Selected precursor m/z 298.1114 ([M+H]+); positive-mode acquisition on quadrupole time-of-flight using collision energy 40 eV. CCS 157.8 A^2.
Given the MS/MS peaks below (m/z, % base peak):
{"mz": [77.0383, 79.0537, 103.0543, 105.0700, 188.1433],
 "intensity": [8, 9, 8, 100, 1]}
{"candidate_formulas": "C13H17FN3O2P (-0.4 ppm), C7H16F5N5S (-1.8 ppm), C14H19NO4S (+2.2 ppm), C15H15N5S (-2.3 ppm), C12H22ClFNO2P (-6.6 ppm); 30 CHNOPSFCl formulas within 10 ppm", "formula": "C14H19NO4S", "fragments": "105.0700 C8H9+, 103.0543 C8H7+, 79.0537 C6H7+, 77.0383 C6H5+", "smiles": "O=C(O)C1CCCN(S(=O)(=O)CCc2ccccc2)C1", "name": "1-(2-phenylethanesulfonyl)piperidine-3-carboxylic acid"}
